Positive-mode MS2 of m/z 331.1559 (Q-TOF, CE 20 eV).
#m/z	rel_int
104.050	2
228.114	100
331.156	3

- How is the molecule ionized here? [M+H]+
- Which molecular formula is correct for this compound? C20H18N4O
- Deduced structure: CN1CCN(C(=O)c2cnc(-c3ccccc3)nc2)c2ccccc21
